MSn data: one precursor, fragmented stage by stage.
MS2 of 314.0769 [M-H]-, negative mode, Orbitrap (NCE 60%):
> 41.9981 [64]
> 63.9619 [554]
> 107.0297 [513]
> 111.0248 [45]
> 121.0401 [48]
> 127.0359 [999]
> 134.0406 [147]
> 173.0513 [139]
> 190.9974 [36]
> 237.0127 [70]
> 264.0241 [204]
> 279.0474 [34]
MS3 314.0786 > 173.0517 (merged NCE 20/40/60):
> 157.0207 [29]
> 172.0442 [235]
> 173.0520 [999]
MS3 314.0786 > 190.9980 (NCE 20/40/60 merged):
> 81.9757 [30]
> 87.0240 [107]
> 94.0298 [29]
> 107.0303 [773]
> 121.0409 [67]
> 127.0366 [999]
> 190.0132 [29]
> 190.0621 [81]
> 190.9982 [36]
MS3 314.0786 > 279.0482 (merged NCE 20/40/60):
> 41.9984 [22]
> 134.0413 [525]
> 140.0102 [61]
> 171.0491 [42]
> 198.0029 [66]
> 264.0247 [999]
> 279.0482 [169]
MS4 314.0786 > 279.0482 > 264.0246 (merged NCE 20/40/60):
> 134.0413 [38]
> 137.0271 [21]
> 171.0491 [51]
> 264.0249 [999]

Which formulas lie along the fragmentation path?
C13H14F2N3O2S- -(C6H9N3)-> C7H5F2O2S-
C13H14F2N3O2S- -(CH4F)-> C12H10FN3O2S- -(CH3)-> C11H7FN3O2S-
{"formula": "C13H15F2N3O2S", "smiles": "S(=O)(=O)(Nc1cn(C)nc1CC)c1cc(C)c(F)cc1F", "name": "N-(3-ethyl-1-methyl-1H-pyrazol-4-yl)-2,4-difluoro-5-methylbenzene-1-sulfonamide"}
